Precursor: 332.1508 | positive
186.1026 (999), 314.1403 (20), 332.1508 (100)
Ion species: [M+H]+. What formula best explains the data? C19H17N5O. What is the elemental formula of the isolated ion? C19H18N5O+. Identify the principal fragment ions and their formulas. 186.1026 C11H12N3+. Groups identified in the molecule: amide; nitrile; benzene ring. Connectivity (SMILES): Cn1c(CCNC(=O)c2cccc(C#N)c2)nnc1-c1ccccc1. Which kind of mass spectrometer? Orbitrap ID-X. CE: 30% (normalized).
